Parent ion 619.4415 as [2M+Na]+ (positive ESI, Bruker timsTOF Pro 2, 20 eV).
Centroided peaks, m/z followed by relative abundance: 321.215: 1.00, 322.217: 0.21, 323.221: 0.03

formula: C16H30N2O3
